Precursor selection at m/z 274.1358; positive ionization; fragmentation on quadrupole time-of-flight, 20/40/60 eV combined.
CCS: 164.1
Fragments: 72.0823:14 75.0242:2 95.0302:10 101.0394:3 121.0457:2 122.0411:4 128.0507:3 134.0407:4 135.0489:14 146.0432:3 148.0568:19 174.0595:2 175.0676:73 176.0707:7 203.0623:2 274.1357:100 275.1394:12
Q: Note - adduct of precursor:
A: [M+H]+
Q: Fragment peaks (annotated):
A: 175.0676 C10H8FN2+; 95.0302 C6H4F+; 72.0823 C4H10N+
Q: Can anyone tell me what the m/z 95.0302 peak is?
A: C6H4F+
Q: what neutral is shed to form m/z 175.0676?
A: C5H9NO
Q: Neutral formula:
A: C15H16FN3O
Q: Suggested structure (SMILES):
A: O=C(Cc1ccn(-c2ccc(F)cc2)n1)N1CCCC1
Q: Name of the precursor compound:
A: 2-[1-(4-fluorophenyl)-1H-pyrazol-3-yl]-1-(pyrrolidin-1-yl)ethan-1-one
